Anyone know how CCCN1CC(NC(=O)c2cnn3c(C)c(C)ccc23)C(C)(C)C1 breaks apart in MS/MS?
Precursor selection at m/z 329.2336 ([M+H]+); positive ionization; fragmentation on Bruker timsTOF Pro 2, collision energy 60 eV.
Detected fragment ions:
30-100%:
145.076 [C9H9N2+] 173.071 [C10H9N2O+]
5-30%:
77.039 [C6H5+] 91.055 [C7H7+] 116.052 [C8H6N+] 117.056 118.065
0-5%:
104.050 115.055
Ion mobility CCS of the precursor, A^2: 186.2
